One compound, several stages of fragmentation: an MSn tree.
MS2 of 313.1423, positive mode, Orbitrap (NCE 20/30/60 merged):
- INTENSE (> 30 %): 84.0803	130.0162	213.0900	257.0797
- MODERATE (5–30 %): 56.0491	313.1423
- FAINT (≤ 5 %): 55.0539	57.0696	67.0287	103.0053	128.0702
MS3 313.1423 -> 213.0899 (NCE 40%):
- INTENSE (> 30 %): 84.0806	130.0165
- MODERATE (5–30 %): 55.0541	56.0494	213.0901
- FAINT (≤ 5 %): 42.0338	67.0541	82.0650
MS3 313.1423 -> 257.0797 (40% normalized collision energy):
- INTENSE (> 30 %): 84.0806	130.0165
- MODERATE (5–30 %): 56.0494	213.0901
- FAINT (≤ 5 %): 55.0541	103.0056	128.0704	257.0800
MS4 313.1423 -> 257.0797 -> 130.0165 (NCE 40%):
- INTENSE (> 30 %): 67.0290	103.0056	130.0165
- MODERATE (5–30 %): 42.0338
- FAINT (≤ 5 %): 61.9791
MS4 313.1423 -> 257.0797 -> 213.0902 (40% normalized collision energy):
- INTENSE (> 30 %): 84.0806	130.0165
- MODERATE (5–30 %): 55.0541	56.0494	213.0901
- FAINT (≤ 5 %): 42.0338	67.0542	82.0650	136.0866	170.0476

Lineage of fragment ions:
C14H22ClN4O2+ -(C5H8O2)-> C9H14ClN4+
C14H22ClN4O2+ -(C4H8)-> C10H14ClN4O2+ -(C6H9NO2)-> C4H5ClN3+
C14H22ClN4O2+ -(C4H8)-> C10H14ClN4O2+ -(CO2)-> C9H14ClN4+
Selected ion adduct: [M+H]+. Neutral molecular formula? C14H21ClN4O2. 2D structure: CC(C)(C)OC(=O)N1CCC(Nc2cc(Cl)ncn2)CC1.
